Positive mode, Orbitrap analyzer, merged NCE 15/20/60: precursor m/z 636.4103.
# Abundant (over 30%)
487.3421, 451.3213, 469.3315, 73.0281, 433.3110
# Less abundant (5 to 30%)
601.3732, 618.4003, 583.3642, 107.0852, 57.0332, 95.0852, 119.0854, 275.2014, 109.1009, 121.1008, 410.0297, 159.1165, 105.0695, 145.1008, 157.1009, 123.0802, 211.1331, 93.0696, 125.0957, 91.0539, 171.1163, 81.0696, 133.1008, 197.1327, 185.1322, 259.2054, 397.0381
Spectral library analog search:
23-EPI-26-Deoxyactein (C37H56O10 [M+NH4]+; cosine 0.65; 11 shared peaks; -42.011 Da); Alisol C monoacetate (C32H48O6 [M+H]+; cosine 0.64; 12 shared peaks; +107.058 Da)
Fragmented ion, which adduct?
[M+NH4]+
Possible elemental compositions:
C35H54O9 (-0.5 ppm), C42H51ClN2 (+3.9 ppm), C32H57F2N2O3PS (-5.0 ppm); 150 CHNOPSFCl formulas within 5 ppm
What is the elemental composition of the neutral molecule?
C35H54O9
Single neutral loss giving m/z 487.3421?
C5H11NO4
Which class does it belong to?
Steroids and steroid derivatives / Cycloartanols and derivatives
NP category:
Terpenoids; Triterpenoids
SMILES:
CC1CC2OC3(OC2C(C)(C)O)C1C1(C)CCC24CC25CCC(OC2OCC(O)C(O)C2O)C(C)(C)C5CC=C4C1(C)C3O
